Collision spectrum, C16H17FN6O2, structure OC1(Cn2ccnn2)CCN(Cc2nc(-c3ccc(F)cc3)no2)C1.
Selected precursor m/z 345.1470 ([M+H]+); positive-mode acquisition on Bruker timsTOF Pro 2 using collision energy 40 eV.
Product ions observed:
80.0498;2%  82.0658;13%  84.0450;4%  85.0528;4%  94.0661;4%  95.0735;6%  96.0816;51%  98.0607;10%  106.0663;4%  112.0765;31%  135.0926;4%  149.0520;5%  153.1031;5%  163.0988;12%  181.1097;100%
